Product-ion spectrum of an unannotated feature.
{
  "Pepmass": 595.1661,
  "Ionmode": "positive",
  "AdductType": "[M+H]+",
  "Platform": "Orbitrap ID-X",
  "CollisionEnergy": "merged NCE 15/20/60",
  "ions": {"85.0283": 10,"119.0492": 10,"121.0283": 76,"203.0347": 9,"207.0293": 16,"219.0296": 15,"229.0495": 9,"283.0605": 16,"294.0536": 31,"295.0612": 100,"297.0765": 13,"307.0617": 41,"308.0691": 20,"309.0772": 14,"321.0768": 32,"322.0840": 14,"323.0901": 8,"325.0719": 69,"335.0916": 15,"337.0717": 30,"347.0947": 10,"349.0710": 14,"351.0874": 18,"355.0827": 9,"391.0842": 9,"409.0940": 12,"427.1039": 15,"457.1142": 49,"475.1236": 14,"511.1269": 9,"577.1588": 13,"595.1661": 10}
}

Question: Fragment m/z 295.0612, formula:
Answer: C17H11O5+
Question: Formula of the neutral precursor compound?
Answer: C27H30O15
Question: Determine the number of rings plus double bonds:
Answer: 13
Question: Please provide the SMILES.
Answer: O=c1cc(-c2ccc(O)cc2)oc2c(C3OC(CO)C(O)C(O)C3O)c(O)c(C3OC(CO)C(O)C(O)C3O)c(O)c12
Question: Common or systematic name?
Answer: Vicenin 2
